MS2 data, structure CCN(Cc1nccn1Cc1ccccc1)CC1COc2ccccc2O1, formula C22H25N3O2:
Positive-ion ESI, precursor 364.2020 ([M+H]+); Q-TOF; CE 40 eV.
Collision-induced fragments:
**high (above 30% of base peak)** 91.055 [C7H7+]
**mid (5-30%)** 72.081 [C4H10N+]	171.092 [C11H11N2+]	206.118 [C12H16NO2+]
